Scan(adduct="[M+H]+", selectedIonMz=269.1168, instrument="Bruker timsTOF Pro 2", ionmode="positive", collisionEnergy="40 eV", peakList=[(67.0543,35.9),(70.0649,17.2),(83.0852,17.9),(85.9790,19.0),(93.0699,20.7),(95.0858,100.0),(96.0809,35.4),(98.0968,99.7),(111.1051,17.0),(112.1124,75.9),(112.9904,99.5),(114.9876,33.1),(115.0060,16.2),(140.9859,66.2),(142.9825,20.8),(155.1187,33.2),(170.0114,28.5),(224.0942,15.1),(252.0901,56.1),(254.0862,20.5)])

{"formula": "C12H17ClN4O", "smiles": "CC1CCCN(C(=O)c2ncncc2Cl)C1CN"}
